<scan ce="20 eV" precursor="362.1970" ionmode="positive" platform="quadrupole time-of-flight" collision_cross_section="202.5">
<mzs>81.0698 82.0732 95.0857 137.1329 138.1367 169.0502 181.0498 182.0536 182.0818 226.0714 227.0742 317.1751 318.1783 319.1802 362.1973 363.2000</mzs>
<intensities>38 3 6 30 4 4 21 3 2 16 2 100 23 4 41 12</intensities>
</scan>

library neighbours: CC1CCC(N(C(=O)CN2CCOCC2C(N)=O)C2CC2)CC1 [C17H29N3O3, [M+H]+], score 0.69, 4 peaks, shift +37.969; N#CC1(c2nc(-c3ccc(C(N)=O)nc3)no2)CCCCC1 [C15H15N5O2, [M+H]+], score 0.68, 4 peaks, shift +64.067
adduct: [M+H]+
candidate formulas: C13H24F5N5O (-1.0 ppm), C20H27NO5 (+2.2 ppm), C21H28FNOS (+6.0 ppm), C24H27NS (+9.1 ppm); 43 CHNOPSFCl formulas within 10 ppm
formula: C20H27NO5
fragments: 317.1751 C19H25O4+; 137.1329 C10H17+; 81.0698 C6H9+
smiles: COc1cc(C(=O)OC2CC3CC(C2C)C3(C)C)ccc1OCC(N)=O
